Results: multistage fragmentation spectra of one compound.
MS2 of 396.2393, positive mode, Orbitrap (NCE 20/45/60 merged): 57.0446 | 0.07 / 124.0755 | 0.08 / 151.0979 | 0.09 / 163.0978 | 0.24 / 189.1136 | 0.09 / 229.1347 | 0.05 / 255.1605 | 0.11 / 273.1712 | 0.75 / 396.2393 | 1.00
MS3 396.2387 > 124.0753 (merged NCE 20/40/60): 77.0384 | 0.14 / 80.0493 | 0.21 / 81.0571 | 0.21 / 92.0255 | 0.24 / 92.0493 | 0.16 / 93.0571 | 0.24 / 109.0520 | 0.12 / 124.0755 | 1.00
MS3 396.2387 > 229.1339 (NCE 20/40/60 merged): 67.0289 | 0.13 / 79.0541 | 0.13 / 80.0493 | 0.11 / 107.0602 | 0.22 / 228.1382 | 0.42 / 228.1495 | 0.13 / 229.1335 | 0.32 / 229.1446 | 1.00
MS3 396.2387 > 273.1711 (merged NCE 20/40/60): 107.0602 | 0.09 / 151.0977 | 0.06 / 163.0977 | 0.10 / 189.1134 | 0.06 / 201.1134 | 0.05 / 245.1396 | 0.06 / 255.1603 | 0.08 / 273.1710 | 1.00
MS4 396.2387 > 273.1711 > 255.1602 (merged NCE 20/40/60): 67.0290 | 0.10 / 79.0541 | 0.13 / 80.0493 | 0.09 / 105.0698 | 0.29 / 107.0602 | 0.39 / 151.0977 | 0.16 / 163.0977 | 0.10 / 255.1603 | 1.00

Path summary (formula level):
C22H30N5O2+ -(C15H20N4O)-> C7H10NO+
C22H30N5O2+ -(C8H13N3O)-> C14H17N2O+
C22H30N5O2+ -(C7H9NO)-> C15H21N4O+ -(H2O)-> C15H19N4+
Which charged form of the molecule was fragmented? [M+H]+
Formula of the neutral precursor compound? C22H29N5O2
Structural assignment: COc1cccc(NC(=O)CCC2CCN(c3cc(NC4CC4)ncn3)CC2)c1
Name: 3-{1-[6-(cyclopropylamino)pyrimidin-4-yl]piperidin-4-yl}-N-(3-methoxyphenyl)propanamide
